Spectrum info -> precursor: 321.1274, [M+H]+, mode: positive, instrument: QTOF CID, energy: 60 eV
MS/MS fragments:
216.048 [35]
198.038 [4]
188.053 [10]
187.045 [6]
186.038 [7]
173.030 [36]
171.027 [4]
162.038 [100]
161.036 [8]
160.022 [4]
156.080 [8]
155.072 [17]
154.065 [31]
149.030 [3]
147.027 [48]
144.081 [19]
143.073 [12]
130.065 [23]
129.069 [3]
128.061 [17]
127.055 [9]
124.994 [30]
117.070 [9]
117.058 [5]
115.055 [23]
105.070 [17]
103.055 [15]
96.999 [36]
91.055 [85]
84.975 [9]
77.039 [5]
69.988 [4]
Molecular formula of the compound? C16H20N2O3S. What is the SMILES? O=C(NC(CO)CCO)c1csc(CCc2ccccc2)n1. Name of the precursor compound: N-[(2R)-1,4-dihydroxybutan-2-yl]-2-(2-phenylethyl)-1,3-thiazole-4-carboxamide.
